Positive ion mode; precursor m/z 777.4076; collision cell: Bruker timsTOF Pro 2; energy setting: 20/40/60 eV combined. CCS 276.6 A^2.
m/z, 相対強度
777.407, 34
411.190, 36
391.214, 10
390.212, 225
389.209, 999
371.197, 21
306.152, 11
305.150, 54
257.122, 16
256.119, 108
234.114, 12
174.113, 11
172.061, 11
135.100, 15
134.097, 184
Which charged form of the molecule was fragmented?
[2M+H]+
From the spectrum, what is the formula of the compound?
C21H28N2O5
Report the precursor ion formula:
C42H57N4O10+
Formula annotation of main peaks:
389.209 C21H29N2O5+, 256.119 C12H18NO5+, 134.097 C9H12N+
Structure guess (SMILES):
Cc1cccc(N2CC(C(=O)N(CCC(=O)O)C3CCOCC3)CC2=O)c1C
Putative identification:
3-{1-[1-(2,3-dimethylphenyl)-5-oxopyrrolidin-3-yl]-N-(oxan-4-yl)formamido}propanoic acid
